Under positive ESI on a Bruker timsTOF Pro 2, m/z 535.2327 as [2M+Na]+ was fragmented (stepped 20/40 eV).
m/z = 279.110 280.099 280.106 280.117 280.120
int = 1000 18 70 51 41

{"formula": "C15H16N2O2"}
